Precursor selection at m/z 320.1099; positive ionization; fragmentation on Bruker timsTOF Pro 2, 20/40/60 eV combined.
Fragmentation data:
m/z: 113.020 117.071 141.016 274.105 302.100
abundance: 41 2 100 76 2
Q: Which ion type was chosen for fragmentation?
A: [M+H]+
Q: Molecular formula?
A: C17H15F2NO3
Q: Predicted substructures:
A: carboxylic acid; amide; benzene ring; aryl fluoride
Q: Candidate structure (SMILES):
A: CC(CNC(=O)c1cc(F)cc(F)c1)(C(=O)O)c1ccccc1
